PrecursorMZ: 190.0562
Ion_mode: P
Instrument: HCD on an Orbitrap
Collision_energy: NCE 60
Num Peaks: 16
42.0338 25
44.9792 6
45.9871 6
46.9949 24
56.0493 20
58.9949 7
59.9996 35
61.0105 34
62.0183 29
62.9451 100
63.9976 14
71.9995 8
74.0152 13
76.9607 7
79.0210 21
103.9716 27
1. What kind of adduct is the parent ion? [M+H]+
2. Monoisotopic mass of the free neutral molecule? 189.0490
3. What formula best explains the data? C6H12N3PS
4. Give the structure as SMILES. S=P(N1CC1)(N1CC1)N1CC1
5. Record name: thiotepa
